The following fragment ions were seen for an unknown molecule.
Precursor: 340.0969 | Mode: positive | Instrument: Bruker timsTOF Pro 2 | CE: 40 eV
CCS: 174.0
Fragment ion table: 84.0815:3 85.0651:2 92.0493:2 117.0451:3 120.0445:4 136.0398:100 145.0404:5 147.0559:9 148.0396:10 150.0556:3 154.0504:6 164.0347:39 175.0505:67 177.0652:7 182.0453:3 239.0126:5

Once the [M+H]+ adduct is accounted for, M = 340.0969 - 1.0073 = 339.0896 Da.
Accurate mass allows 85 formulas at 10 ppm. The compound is C14H17N3O5S (+2.2 ppm, 8 rings plus double bonds).
Interpreting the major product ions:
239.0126 C9H7N2O4S+, loss of C5H11NO
177.0652 C9H9N2O2+, loss of C5H9NO3S
175.0505 C9H7N2O2+, loss of C5H11NO3S
147.0559 C8H7N2O+, loss of C6H11NO4S
145.0404 C8H5N2O+, loss of C6H13NO4S
117.0451 C7H5N2+, loss of C7H13NO5S
84.0815 C5H10N+, loss of C9H8N2O5S
All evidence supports C14H17N3O5S with the connectivity COC(=O)c1ccc2c(S(=O)(=O)NC3CCCOC3)ncn2c1.
